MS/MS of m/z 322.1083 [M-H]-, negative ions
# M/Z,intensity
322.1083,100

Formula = C19H17NO4
Class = 2-arylbenzofuran flavonoids
Smiles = O=C(c1c(-c2ccccc2)oc2ccc(O)cc12)N1CCOCC1
Instrument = Orbitrap ID-X
Collision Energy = NCE 20
